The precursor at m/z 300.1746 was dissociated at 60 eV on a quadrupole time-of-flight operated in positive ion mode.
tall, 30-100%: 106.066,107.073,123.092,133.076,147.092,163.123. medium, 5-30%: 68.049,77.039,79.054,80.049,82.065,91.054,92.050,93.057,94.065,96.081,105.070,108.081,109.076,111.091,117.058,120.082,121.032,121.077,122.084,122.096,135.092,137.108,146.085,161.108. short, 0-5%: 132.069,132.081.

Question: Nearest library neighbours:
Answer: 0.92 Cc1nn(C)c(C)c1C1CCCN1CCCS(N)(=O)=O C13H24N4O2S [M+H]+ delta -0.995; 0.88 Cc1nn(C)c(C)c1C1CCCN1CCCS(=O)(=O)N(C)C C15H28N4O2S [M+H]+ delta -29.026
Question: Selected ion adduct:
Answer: [M+H]+
Question: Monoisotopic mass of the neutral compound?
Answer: 299.1667
Question: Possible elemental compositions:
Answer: C14H25N3O2S (+1.9 ppm), C13H27ClFNO3 (+3.3 ppm), C9H26ClN7S (+4.8 ppm), C16H23F2NO2 (-7.9 ppm); 18 CHNOPSFCl formulas within 10 ppm
Question: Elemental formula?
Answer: C14H25N3O2S
Question: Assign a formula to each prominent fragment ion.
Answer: 163.123 C10H15N2+; 147.092 C9H11N2+; 133.076 C8H9N2+; 123.092 C7H11N2+; 106.066 C7H8N+
Question: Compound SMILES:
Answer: Cc1nn(C)c(C)c1C1CCCN1CCCS(C)(=O)=O
